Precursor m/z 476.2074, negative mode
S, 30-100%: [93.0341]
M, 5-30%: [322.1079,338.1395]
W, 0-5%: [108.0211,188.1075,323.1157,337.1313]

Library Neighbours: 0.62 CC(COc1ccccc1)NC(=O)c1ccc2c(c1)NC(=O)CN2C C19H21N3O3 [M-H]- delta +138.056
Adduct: [M-H]-
Neutral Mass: 477.2151
Candidate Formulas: C28H31NO6 (-1.0 ppm), C22H32N5O5P (+1.2 ppm), C17H34ClF2N5O6 (-4.0 ppm); 95 CHNOPSFCl formulas within 5 ppm
Formula: C28H31NO6
Fragments: 338.1395 C20H20NO4-; 337.1313 C20H19NO4-; 323.1157 C19H17NO4-; 322.1079 C19H16NO4-; 93.0341 C6H5O-
Smiles: COc1ccc(C2C(C(=O)OCCOc3ccccc3)=C(C)NC3=C2C(=O)CC(C)(C)C3)cc1O
Instrument: Orbitrap ID-X
Collision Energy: 45% (normalized)
